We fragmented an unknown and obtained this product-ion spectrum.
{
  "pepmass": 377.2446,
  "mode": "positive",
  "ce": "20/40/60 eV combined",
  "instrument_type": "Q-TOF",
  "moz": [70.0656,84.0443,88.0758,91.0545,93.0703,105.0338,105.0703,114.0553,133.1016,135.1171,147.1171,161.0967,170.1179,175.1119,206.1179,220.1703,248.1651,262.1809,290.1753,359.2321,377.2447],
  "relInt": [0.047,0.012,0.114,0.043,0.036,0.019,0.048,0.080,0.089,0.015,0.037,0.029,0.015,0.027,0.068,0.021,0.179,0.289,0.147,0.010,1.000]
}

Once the [M+H]+ adduct is accounted for, M = 377.2446 - 1.0073 = 376.2373 Da.
33 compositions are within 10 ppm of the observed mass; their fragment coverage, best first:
C21H32N2O4 +3.0 ppm, 99%
C14H29FN8O3 +7.1 ppm, 89%
C14H32N8O2S +1.1 ppm, 77%
best_formula=C21H32N2O4 ppm_error=+3.0 rdbe=7
The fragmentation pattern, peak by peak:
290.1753 C17H24NO3+, loss of C4H9NO
262.1809 C16H24NO2+, loss of C5H9NO2
248.1651 C15H22NO2+, loss of C6H11NO2
206.1179 C12H16NO2+, loss of C9H17NO2
147.1171 C11H15+, loss of C10H18N2O4
133.1016 C10H13+, loss of C11H20N2O4
114.0553 C5H8NO2+, loss of C16H25NO2
88.0758 C4H10NO+, loss of C17H23NO3
70.0656 C4H8N+, loss of C17H25NO4
Pieces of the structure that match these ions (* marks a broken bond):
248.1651 *C12CC3CC(C1)CC(C(=O)N1CC(C)(O)C1)(C3)C2
147.1171 *CC12CC3CC(CC(*)(C3)C1)C2
133.1016 *C12CC3CC(C1)CC(*)(C3)C2
Annotation: CC1(O)CN(C(=O)CC23CC4CC(C2)CC(C(=O)N2CC(C)(O)C2)(C4)C3)C1, C21H32N2O4
